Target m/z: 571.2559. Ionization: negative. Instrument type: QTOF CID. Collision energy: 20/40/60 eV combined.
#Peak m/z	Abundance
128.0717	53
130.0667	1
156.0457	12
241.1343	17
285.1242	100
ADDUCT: [2M-H]-
NEUTRAL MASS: 286.1317
FORMULA: C16H18N2O3
PRECURSOR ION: C32H35N4O6-
GROUPS: carboxylic acid; amide; benzene ring; indole; pyrrolidine
SMILES: O=C(O)CC1CCCN1C(=O)Cc1c[nH]c2ccccc12
NAME: 2-{1-[2-(1H-indol-3-yl)acetyl]pyrrolidin-2-yl}acetic acid
